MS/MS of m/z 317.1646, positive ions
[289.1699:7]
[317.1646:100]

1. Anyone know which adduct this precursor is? [M+H]+
2. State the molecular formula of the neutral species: C21H20N2O
3. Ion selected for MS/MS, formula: C21H21N2O+
4. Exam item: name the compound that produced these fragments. N-cyclopropyl-2-(2,4-dimethylphenyl)quinoline-4-carboxamide
5. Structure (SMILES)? Cc1ccc(-c2cc(C(=O)NC3CC3)c3ccccc3n2)c(C)c1
6. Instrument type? Orbitrap ID-X
7. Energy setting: NCE 20
